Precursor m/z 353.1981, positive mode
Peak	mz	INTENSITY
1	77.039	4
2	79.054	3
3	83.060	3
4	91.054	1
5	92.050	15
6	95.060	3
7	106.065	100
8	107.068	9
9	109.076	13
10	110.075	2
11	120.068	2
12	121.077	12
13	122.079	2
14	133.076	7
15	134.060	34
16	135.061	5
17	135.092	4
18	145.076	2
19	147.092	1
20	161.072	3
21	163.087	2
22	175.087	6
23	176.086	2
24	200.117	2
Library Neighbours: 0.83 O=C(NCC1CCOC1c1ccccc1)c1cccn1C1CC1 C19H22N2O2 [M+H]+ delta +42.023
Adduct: [M+H]+
Candidate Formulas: C17H25FN4O3 (-0.7 ppm), C18H29N2O3P (-2.1 ppm), C20H24N4O2 (+2.5 ppm), C17H34ClO3P (-7.3 ppm), C15H22F2N8 (-7.7 ppm); 38 CHNOPSFCl formulas within 10 ppm
Formula: C20H24N4O2
Fragments: 134.060 C8H8NO+; 106.065 C7H8N+; 92.050 C6H6N+
Rdbe: 11
Smiles: Cc1cccnc1NC(=O)C1CCCN(Cc2ccc(C(N)=O)cc2)C1
Instrument: Bruker timsTOF Pro 2
Collision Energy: 60 eV
Ccs: 186.3
